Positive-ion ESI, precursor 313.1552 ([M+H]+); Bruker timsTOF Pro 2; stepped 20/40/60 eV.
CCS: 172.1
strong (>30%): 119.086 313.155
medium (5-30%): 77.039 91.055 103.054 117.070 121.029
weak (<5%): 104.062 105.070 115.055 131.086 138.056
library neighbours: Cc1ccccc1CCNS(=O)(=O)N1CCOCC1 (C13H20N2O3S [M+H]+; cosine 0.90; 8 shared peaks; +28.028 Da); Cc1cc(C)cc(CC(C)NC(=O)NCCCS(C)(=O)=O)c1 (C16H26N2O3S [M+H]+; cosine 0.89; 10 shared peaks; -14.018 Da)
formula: C18H20N2O3
fragments: 121.029 C7H5O2+; 119.086 C9H11+; 117.070 C9H9+; 91.055 C7H7+; 77.039 C6H5+
diagnostic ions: 91.055 = benzyl/tropylium; 77.039 = phenyl
groups: amide, benzene ring
smiles: Cc1ccccc1CCNC(=O)COc1ccc(C(N)=O)cc1
